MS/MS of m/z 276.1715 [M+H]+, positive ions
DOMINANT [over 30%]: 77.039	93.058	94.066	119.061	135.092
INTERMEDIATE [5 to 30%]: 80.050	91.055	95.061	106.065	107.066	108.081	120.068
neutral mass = 275.1634
formula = C15H21N3O2
fragments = 135.092 C8H11N2+, 120.068 C7H8N2+, 119.061 C7H7N2+, 108.081 C7H10N+, 95.061 C5H7N2+, 94.066 C6H8N+, 93.058 C6H7N+, 77.039 C6H5+
groups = amide, pyrazole
smiles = Cn1ncc2c1CCCC2NC(=O)C1CC12CCOC2
instrument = Bruker timsTOF Pro 2
collision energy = 60 eV
ccs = 165.8
